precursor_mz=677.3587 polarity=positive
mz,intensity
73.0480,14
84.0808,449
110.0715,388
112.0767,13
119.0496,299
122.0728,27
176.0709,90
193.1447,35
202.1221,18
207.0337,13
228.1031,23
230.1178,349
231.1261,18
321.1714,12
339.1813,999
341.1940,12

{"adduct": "[2M+H]+", "neutral_mass": "338.1743", "formula": "C19H22N4O2", "fragments": "339.1813 C19H23N4O2+, 230.1178 C14H16NO2+, 193.1447 C10H17N4+, 176.0709 C10H10NO2+, 119.0496 C8H7O+, 110.0715 C5H8N3+, 84.0808 C5H10N+", "diagnostic_ions": "84.0808 = tetrahydropyridinium (piperidine type)", "smiles": "CN(c1cccnn1)C1CCN(C(=O)C2Cc3ccccc3O2)CC1", "name": "N-[1-(2,3-dihydro-1-benzofuran-2-carbonyl)piperidin-4-yl]-N-methylpyridazin-3-amine", "instrument": "Bruker timsTOF Pro 2", "collision_energy": "60 eV", "ccs": "246.8"}
